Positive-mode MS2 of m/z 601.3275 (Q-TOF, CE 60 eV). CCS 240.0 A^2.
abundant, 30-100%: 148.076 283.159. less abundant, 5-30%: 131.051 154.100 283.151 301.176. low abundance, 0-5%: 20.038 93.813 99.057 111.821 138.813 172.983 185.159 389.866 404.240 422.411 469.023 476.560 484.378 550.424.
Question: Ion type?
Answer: [2M+H]+
Question: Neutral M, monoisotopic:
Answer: 300.1586
Question: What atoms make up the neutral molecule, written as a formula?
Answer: C16H20N4O2
Question: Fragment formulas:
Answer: 148.076 C9H10NO+; 131.051 C9H7O+
Question: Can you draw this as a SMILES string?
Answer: CCc1cc(NC(=O)C2NCCOc3ccccc32)nn1C
